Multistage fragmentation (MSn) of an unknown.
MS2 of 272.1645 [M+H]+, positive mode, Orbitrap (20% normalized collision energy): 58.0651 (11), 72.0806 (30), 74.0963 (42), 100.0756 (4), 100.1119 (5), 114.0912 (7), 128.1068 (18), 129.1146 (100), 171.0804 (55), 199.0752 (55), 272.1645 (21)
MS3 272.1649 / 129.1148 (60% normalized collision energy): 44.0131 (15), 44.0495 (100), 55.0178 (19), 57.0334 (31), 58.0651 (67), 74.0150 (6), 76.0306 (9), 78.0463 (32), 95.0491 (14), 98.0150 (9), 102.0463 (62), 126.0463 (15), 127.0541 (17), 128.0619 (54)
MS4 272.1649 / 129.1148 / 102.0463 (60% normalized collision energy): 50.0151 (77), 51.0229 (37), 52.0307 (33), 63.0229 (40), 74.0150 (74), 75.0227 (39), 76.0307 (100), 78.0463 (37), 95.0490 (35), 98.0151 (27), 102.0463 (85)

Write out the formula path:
C17H22NO2+, minus C10H7O gives C7H15NO+
Q: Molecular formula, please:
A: C17H21NO2
Q: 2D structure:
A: c1cccc2c(OC(C)C(=O)N(CC)CC)cccc12
Q: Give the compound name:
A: Napropamide
